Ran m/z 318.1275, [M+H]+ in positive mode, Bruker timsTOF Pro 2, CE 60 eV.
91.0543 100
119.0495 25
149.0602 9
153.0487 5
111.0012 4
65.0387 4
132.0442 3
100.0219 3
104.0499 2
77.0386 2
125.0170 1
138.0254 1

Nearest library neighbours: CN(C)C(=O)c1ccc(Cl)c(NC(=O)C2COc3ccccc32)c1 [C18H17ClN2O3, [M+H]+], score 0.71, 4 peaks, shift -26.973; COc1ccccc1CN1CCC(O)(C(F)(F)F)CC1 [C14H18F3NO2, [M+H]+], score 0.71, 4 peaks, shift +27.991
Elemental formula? C16H19N3O2S
Determine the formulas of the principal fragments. 153.0487 C7H9N2S+; 149.0602 C9H9O2+; 132.0442 C8H6NO+; 119.0495 C8H7O+; 111.0012 C4H3N2S+; 91.0543 C7H7+
Detected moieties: amide; methoxy; benzene ring; piperazine; thiazole
SMILES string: COCc1ccccc1C(=O)N1CCN(c2nccs2)CC1
